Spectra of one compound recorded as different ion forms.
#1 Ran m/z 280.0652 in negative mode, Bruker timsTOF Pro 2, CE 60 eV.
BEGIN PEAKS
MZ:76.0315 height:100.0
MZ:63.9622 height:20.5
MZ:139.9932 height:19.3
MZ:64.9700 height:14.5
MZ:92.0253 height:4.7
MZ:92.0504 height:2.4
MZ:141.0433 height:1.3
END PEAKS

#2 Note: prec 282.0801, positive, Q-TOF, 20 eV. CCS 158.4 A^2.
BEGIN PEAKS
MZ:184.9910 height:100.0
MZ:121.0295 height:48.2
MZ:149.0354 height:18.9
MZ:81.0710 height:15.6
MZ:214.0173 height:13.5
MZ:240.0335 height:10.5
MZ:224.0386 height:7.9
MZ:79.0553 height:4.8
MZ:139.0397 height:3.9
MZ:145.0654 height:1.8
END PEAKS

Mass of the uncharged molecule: 281.0725 from 280.0652 as [M-H]-, 281.0728 from 282.0801 as [M+H]+.
Molecular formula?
C13H15NO4S
Annotate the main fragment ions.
from the [M-H]- precursor, 139.9932 C6H4O2S-; 92.0253 C6H4O-; 76.0315 C6H4-; 64.9700 HO2S-; 63.9622 O2S-
Proposed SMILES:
C=CCN(CC=C)S(=O)(=O)c1ccc(C(=O)O)cc1
